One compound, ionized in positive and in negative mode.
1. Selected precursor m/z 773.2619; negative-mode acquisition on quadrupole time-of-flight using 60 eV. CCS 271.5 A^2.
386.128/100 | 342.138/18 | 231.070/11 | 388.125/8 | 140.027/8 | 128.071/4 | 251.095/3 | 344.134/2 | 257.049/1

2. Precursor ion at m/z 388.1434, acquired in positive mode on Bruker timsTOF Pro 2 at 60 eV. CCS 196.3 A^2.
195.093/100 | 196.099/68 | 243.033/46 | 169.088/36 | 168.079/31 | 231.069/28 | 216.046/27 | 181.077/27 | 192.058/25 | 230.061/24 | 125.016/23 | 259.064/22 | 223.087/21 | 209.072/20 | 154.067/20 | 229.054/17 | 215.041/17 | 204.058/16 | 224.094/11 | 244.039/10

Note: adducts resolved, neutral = 387.1346 from 773.2619 as [2M-H]-; 387.1361 from 388.1434 as [M+H]+.
Q: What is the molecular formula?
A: C20H22ClN3O3
Q: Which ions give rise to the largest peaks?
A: from the [M+H]+ precursor, 259.064 C14H12ClN2O+; 243.033 C13H8ClN2O+; 231.069 C13H12ClN2+; 223.087 C14H11N2O+; 125.016 C7H6Cl+
Q: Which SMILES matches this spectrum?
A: Cc1ccc(-n2ncc(C(=O)N3CCC(C(=O)O)CC3)c2C2CC2)cc1Cl
